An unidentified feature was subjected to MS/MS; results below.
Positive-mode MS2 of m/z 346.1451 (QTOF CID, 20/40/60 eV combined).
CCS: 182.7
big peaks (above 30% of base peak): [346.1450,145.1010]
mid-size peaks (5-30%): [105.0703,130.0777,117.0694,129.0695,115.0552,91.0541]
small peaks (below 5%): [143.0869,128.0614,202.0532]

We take [M+Na]+, so the intact neutral weighs 346.1451 - 22.9892 = 323.1559 Da.
Mass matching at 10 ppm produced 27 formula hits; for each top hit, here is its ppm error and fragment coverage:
C15H19F2N5O +0.3 ppm, 100%
C17H25NO3S +1.1 ppm, 100%
C17H23ClFN3 -1.8 ppm, 100%
C18H18FN5 +3.9 ppm, 100%
C15H22FN5S -6.5 ppm, 100%
In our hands C17H25NO3S and C18H18FN5 covered the product ions equally; we went with C17H25NO3S (+1.1 ppm, RDBE 6).
Top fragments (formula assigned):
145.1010 C11H13+, loss of C6H12NNaO3S
130.0777 C10H10+, loss of C7H15NNaO3S
129.0695 C10H9+, loss of C7H16NNaO3S
117.0694 C9H9+, loss of C8H16NNaO3S
105.0703 C8H9+, loss of C9H16NNaO3S
Candidate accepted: c1ccc(C(NS(=O)(=O)CC2CCOCC2)C2CC2)c(C)c1, C17H25NO3S.
